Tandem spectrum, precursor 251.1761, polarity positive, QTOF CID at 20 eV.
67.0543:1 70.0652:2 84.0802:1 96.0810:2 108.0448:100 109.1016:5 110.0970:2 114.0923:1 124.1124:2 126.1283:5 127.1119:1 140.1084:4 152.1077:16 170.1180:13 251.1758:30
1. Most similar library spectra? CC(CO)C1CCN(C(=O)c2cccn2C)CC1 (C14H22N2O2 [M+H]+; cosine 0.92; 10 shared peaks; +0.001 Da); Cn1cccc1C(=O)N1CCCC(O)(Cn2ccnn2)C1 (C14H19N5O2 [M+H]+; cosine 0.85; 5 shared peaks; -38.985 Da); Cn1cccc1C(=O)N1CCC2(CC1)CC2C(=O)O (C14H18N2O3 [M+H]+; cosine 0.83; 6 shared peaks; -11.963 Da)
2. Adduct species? [M+H]+
3. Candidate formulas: C11H23FN2O3 (-1.8 ppm), C14H22N2O2 (+2.8 ppm), C12H27O3P (-3.8 ppm), C13H27ClO2 (-4.5 ppm), C9H23ClN6 (+6.2 ppm); 7 CHNOPSFCl formulas within 10 ppm
4. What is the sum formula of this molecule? C14H22N2O2
5. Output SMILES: Cn1cccc1C(=O)N1CCCC(CCO)CC1
